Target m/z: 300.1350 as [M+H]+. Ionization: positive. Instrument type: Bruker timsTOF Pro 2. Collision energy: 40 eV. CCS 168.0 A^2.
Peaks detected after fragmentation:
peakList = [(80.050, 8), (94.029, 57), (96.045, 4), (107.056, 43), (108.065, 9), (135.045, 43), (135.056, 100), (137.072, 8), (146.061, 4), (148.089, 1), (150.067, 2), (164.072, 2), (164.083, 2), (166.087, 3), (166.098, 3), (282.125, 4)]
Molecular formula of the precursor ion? C16H18N3O3+. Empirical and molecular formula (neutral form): C16H17N3O3. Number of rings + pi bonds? 10. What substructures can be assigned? carboxylic acid, amide, benzene ring, pyrimidine. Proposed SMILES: Cc1ncc(C(=O)N(C)Cc2ccc(C(=O)O)cc2)c(C)n1. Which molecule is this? 4-{[1-(2,4-dimethylpyrimidin-5-yl)-N-methylformamido]methyl}benzoic acid.
